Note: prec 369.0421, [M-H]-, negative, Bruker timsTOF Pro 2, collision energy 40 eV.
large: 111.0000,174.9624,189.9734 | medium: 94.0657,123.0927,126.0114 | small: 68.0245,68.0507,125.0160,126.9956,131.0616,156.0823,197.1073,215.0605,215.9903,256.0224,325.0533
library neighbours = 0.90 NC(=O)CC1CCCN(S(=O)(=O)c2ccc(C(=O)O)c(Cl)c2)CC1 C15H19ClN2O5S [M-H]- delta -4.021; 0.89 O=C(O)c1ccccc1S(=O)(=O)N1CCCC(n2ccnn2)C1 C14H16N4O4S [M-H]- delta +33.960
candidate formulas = C14H15ClN4O4S (-2.4 ppm), C10H16ClF4N2O4P (+5.8 ppm), C7H15Cl2F3N8S (+6.5 ppm); 181 CHNOPSFCl formulas within 10 ppm
formula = C14H15ClN4O4S
fragments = 325.0533 C13H14ClN4O2S-, 189.9734 C6H5ClNO2S-, 174.9624 C6H4ClO2S-, 126.9956 C6H4ClO-, 123.0927 C7H11N2-, 111.0000 C6H4Cl-, 68.0245 C2H2N3-
name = 4-chloro-2-{[3-(1H-1,2,3-triazol-1-yl)piperidin-1-yl]sulfonyl}benzoic acid
smiles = C1CC(n2ccnn2)CN(S(=O)(=O)c2cc(Cl)ccc2C(=O)O)C1
